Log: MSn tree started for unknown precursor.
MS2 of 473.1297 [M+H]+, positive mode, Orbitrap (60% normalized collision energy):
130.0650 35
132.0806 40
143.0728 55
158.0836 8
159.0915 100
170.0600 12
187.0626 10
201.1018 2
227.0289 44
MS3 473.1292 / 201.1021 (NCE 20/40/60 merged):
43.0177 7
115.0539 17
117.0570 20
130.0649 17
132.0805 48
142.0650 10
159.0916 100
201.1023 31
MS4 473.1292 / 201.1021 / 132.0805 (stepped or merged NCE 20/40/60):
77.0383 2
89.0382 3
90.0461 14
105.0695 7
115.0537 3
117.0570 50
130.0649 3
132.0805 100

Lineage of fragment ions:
C22H19F6N2O3+, minus C10H6F6O2 gives C12H13N2O+, minus C3H3NO gives C9H10N+
What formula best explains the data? C22H18F6N2O3. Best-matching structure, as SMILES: CC(=O)NC(Cc1c[nH]c2ccccc12)C(=O)OCc1cc(C(F)(F)F)cc(C(F)(F)F)c1.
